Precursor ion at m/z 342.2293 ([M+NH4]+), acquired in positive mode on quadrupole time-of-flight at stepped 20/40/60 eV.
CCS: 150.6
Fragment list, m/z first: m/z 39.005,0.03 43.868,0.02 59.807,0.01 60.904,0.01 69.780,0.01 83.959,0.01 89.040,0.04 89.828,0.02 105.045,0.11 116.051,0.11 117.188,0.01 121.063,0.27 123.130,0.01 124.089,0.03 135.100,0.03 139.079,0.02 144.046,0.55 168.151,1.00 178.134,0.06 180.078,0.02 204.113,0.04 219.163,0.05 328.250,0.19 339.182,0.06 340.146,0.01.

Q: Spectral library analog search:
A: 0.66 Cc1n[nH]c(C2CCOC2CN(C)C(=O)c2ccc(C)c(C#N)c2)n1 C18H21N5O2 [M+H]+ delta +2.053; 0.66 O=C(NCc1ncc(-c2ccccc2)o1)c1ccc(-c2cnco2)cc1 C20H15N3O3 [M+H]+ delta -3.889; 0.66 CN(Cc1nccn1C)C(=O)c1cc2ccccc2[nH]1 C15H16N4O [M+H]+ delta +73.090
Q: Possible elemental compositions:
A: C19H24N4O (+1.4 ppm), C15H29FO6 (+2.0 ppm), C11H28N6O3S (+3.4 ppm), C12H21FN10 (+6.2 ppm); 25 CHNOPSFCl formulas within 10 ppm
Q: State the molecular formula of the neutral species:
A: C19H24N4O
Q: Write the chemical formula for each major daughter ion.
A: 178.134 C10H16N3+, 168.151 C9H18N3+, 124.089 C6H10N3+, 116.051 C8H6N+, 105.045 C6H5N2+
Q: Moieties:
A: amide; benzene ring; indole; pyrazole
Q: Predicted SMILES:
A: CC(C)CCc1cc(NC(=O)Cc2c[nH]c3ccccc23)n(C)n1
Q: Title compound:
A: 2-(1H-indol-3-yl)-N-[1-methyl-3-(3-methylbutyl)-1H-pyrazol-5-yl]acetamide
